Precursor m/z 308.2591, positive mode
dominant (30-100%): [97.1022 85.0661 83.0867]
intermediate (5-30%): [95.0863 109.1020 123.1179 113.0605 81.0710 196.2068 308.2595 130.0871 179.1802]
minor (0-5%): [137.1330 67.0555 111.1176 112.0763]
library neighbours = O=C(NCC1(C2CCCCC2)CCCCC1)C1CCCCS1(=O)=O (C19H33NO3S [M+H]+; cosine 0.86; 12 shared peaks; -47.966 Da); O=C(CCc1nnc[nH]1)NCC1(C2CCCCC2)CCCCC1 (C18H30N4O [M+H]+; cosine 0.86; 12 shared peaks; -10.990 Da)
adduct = [M+H]+
candidate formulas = C19H33NO2 (+2.3 ppm), C14H34ClN5 (+5.0 ppm), C12H30FN7O (+7.3 ppm), C14H31F2N5 (-9.5 ppm); 6 CHNOPSFCl formulas within 10 ppm
formula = C19H33NO2
fragments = 123.1179 C9H15+; 113.0605 C6H9O2+; 109.1020 C8H13+; 97.1022 C7H13+; 95.0863 C7H11+; 85.0661 C5H9O+; 83.0867 C6H11+; 81.0710 C6H9+
groups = amide
smiles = O=C(NCC1(C2CCCCC2)CCCCC1)C1CCOCC1
instrument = Bruker timsTOF Pro 2
collision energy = 40 eV
ccs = 180.9
